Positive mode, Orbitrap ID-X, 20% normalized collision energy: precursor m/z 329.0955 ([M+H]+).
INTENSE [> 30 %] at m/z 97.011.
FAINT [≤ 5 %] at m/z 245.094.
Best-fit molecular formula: C17H16N2O3S
Any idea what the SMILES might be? COc1ccc(-c2cc(CC(=O)NCc3cccs3)no2)cc1
